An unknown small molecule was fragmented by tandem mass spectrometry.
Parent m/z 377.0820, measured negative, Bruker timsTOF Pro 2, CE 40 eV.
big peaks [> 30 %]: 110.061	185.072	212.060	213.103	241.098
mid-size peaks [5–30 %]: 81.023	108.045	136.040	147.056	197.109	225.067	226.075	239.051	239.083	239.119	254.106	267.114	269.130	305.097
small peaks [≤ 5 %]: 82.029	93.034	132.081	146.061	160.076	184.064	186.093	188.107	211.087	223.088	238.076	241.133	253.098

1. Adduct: [M-H]-
2. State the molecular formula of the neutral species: C17H18N2O6S
3. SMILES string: Cc1oc(CNC(=O)c2ccc(N3CCCS3(=O)=O)cc2)cc1C(=O)O
